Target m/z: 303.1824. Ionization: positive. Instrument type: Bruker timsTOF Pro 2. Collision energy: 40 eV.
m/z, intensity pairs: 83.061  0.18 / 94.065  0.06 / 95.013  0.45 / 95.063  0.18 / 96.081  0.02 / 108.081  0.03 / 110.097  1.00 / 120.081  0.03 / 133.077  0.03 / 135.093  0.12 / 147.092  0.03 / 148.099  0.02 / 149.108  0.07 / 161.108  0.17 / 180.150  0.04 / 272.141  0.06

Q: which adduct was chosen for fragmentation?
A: [M+H]+
Q: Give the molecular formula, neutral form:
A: C16H22N4O2
Q: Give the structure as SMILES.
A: c1ncn(C)c1C1C(CNC(=O)c2ccoc2)CCCN1C
